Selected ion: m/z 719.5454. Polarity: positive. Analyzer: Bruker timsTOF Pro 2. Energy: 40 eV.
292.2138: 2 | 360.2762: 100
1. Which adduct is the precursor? [2M+H]+
2. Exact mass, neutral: 359.2685
3. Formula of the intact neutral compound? C20H33N5O
4. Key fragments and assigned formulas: 360.2762 C20H34N5O+
5. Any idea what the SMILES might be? CC1CCN(c2nnc(C(=O)N3CCCC3)n2CCC2CC2)CC1(C)C
